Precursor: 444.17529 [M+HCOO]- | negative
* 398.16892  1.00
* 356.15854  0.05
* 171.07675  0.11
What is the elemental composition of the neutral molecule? C19H24F3N3O3
Which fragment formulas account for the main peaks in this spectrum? 398.16892 C19H23F3N3O3-, 171.07675 C7H11N2O3-
Which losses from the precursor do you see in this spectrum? CH2O2 (formic acid from the adduct) to 398.16892
Candidate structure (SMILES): O=C(NC1CN(CC(F)(F)F)CC1c1ccccc1)C1CC(O)CN1C(C)=O
Instrument: Orbitrap ID-X
Which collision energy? 20% (normalized)
